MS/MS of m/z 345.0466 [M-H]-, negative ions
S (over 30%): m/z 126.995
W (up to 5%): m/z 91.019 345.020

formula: C17H15ClN2O2S
fragments: 126.995 C6H4ClO-
rdbe: 11
smiles: O=C(COc1ccccc1Cl)NC(=S)N1CCc2ccccc21
instrument: Orbitrap ID-X, MSn scans merged into one pseudo-MS2
collision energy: NCE 15/20/30/40/60 merged
